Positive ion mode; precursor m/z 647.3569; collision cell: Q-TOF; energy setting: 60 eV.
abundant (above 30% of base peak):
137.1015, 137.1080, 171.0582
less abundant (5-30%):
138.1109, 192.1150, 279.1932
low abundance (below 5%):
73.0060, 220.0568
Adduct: [2M+H]+. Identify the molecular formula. C18H21N5O. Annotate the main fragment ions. 137.1080 C8H13N2+. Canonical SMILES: CCC(NC(=O)c1c[nH]nc1-c1ccccc1)c1cnn(CC)c1.
